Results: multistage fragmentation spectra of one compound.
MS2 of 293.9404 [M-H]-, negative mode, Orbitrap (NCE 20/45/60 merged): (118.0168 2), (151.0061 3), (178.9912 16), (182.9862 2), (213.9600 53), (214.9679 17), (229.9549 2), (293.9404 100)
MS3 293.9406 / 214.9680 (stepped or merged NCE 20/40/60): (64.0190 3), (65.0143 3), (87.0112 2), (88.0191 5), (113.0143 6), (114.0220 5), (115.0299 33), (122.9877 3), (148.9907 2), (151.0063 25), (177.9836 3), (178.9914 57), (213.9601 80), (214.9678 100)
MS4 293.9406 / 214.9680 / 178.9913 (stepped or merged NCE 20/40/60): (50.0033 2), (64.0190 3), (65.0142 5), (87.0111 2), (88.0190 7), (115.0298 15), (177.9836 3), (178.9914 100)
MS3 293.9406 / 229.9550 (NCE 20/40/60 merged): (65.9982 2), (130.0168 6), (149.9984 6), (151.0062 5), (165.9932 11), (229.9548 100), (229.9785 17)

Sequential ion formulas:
C7H5ClN3O4S2-, minus HNO2S gives C7H4ClN2O2S-, minus ClH gives C7H3N2O2S-
Formula	C7H6ClN3O4S2
Class	Thiadiazines / Benzothiadiazines
Name	chlorothiazide
Smiles	N1C=NS(=O)(=O)c2cc(S(N)(=O)=O)c(Cl)cc21
